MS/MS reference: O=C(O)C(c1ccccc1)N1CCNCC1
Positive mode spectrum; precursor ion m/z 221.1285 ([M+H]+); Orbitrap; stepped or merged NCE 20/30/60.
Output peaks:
```text
44.0493	0.21,
56.0493	0.06,
57.0571	0.05,
79.0538	0.59,
85.0758	0.32,
86.0837	0.20,
87.0915	0.45,
91.0539	0.11,
107.0489	0.13,
135.0439	0.34,
175.1229	0.55,
221.1284	1.00
```
